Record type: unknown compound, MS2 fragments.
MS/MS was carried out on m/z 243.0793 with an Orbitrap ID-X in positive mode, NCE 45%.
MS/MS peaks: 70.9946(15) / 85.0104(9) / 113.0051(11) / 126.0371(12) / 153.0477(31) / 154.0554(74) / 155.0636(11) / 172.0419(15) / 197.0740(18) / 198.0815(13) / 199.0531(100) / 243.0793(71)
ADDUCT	[M+H]+
FRAGMENTS	199.0531 C8H11N2O2S+; 198.0815 C9H14N2OS+; 197.0740 C9H13N2OS+; 154.0554 C7H10N2S+; 153.0477 C7H9N2S+
NEUTRAL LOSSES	CH2O2 (formic acid (or H2O + CO)) to 197.0740
FORMULA	C10H14N2O3S
GROUPS	carboxylic acid, aniline nitrogen, morpholine, thiazole
SMILES	Cc1nc(N2CCOCC2)sc1CC(=O)O
